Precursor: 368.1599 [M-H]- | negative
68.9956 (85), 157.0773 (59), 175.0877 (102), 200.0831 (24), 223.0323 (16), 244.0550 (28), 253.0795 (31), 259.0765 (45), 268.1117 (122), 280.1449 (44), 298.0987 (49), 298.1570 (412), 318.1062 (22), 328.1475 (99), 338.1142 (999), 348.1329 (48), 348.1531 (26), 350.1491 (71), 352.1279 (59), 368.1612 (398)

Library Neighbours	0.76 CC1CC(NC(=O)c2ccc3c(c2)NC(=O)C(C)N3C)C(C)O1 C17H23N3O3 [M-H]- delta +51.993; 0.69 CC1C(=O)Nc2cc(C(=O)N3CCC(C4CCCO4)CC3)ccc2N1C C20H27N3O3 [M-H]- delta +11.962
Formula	C18H22F3N3O2
Smiles	CC1C(=O)Nc2cc(C(=O)NC(C3CCCC3)C(F)(F)F)ccc2N1C
Instrument	Bruker timsTOF Pro 2
Collision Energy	40 eV
Ccs	191.2
